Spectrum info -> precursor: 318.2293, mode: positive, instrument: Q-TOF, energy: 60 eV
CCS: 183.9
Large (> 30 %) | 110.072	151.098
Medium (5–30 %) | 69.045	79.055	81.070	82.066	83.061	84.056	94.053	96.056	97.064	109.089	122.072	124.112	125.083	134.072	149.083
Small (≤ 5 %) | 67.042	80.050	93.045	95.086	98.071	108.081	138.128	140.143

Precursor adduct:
[M+H]+
Formula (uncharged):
C17H27N5O
Proposed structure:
Cc1nnc2n1CC(C(=O)N1CC=C(C(C)(C)C)CC1)N(C)C2
